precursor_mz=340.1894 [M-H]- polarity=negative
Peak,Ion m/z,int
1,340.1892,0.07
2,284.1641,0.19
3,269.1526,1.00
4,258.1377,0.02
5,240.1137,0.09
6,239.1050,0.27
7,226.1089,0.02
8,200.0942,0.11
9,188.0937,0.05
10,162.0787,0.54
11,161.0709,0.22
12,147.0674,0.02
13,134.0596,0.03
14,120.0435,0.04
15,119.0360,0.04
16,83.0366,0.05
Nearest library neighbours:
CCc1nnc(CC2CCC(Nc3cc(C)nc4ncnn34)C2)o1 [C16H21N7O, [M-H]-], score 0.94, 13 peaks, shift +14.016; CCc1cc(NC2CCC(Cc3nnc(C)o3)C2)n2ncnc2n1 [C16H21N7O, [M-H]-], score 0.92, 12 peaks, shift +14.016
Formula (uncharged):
C17H23N7O
Inferred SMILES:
CCc1nnc(CC2CCC(Nc3c(C)c(C)nc4ncnn34)C2)o1
MS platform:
Bruker timsTOF Pro 2
Energy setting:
40 eV
Collision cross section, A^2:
180.8
